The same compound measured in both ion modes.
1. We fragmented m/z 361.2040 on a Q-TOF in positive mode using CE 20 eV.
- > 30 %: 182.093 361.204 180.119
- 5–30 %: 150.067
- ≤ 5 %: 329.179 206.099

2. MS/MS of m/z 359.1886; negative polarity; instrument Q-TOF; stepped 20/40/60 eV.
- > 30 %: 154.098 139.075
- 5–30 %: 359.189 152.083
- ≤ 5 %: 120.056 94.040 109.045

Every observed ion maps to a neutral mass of 360.1967 from 361.2040 as [M+H]+; 360.1959 from 359.1886 as [M-H]-.
- Based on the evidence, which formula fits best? C19H25FN4O2
- Which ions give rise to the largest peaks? from the [M+H]+ precursor, 182.093 C8H12N3O2+; 180.119 C11H15FN+
- In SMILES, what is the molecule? COCCc1cc(NC(=O)N2CCCC2Cc2cccc(F)c2)n(C)n1
